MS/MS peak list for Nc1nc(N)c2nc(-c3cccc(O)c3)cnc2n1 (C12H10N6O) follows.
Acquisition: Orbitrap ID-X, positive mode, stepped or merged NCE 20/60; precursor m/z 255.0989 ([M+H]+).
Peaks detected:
116.0495 4
144.0445 6
162.0551 4
169.0399 17
186.0664 3
187.0505 5
196.0507 14
213.0775 9
214.0615 3
238.0728 25 C12H8N5O+
255.0992 100 C12H11N6O+
